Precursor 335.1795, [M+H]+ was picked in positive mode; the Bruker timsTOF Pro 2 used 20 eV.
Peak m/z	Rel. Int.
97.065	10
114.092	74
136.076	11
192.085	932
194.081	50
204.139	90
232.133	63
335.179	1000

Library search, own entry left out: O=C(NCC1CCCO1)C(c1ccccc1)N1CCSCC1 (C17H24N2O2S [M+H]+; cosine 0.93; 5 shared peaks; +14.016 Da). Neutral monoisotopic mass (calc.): 334.1715. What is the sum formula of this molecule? C18H26N2O2S. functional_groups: amide; tertiary amine; thioether; benzene ring. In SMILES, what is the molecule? CC(NC(=O)C(c1ccccc1)N1CCSCC1)C1CCCO1.
